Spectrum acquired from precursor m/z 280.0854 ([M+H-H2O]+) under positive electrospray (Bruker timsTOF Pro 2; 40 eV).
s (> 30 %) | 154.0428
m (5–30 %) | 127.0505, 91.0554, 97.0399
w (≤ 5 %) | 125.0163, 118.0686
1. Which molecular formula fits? C13H16ClN3O3
2. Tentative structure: COCCc1noc(CNc2cc(CO)ccc2Cl)n1
